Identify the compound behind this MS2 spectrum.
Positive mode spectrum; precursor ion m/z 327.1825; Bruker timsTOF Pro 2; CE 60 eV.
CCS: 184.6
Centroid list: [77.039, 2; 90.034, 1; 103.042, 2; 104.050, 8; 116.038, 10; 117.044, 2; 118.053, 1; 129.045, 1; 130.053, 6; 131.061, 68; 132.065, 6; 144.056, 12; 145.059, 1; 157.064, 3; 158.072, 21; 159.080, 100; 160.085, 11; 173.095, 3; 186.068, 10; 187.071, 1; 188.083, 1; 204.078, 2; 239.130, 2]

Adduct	[M+H]+
Precursor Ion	C18H23N4O2+
Fragments	158.072 C9H8N3+; 144.056 C8H6N3+; 131.061 C8H7N2+
Formula	C18H22N4O2
Rdbe	10
Groups	amide, benzene ring, pyrrolidine, pyrimidine
Smiles	CNc1ncnc2cc(C(=O)N3CCCC3C3CCCO3)ccc12
